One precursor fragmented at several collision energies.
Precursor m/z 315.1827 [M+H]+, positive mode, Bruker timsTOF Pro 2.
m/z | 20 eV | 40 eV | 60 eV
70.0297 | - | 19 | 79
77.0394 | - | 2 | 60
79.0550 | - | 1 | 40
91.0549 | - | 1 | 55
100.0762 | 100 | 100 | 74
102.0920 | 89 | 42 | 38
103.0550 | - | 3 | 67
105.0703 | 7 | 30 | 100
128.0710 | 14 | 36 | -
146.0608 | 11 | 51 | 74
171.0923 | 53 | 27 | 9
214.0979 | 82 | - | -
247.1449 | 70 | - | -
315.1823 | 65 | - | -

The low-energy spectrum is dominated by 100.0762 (C5H10NO+), the high-energy spectrum by 105.0703 (C8H9+).
FORMULA	C17H22N4O2
SMILES	CC1CN(C(=O)NCc2cccc(Cn3cccn3)c2)CCO1
